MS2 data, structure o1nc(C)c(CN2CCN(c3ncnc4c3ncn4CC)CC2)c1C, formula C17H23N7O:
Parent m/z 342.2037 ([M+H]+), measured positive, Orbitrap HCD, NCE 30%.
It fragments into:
+ (≤ 5 %): m/z 164.0930
++ (5–30 %): m/z 68.0492 190.1087 231.1354 342.2029
+++ (> 30 %): m/z 110.0597 233.1510
